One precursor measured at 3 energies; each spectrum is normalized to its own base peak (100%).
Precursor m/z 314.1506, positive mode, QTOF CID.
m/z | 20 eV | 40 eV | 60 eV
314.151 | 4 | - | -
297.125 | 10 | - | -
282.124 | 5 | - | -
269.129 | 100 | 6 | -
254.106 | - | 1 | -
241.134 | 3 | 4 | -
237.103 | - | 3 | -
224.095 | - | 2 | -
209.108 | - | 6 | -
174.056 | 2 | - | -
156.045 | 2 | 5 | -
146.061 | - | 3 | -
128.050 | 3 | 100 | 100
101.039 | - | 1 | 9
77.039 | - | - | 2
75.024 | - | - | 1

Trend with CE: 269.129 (C16H17N2O2+) dominant early, 128.050 (C9H6N+) dominant late.
Adduct: [M+H]+
Fragments: 269.129 C16H17N2O2+, 128.050 C9H6N+
Formula: C17H19N3O3
Smiles: COCC1(C(N)=O)CCCN1C(=O)c1nccc2ccccc12
